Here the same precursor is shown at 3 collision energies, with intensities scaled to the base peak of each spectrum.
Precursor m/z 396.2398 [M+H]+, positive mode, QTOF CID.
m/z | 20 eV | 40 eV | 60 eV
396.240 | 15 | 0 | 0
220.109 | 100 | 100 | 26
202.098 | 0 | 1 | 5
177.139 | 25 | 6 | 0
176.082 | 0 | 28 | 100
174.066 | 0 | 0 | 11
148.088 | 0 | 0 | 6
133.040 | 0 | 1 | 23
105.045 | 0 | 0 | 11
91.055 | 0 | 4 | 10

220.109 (C11H14N3O2+) dominates at low energy and 176.082 (C9H10N3O+) at high energy.
FRAGMENTS	220.109 C11H14N3O2+, 177.139 C11H17N2+, 176.082 C9H10N3O+, 174.066 C9H8N3O+, 133.040 C7H5N2O+, 105.045 C6H5N2+
FORMULA	C22H29N5O2
NAME	4-benzyl-N-[2-methyl-6-(morpholin-4-yl)pyridin-3-yl]piperazine-1-carboxamide
SMILES	Cc1nc(N2CCOCC2)ccc1NC(=O)N1CCN(Cc2ccccc2)CC1
